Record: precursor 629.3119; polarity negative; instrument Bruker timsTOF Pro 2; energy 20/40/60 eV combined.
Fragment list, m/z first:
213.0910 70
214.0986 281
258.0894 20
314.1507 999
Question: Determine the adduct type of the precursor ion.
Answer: [2M-H]-
Question: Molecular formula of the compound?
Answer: C17H21N3O3
Question: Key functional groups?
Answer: carboxylic acid, amide, benzene ring, pyrazole
Question: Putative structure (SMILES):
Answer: Cc1cc(C(=O)NCc2cccc(C(=O)O)c2)nn1C(C)(C)C
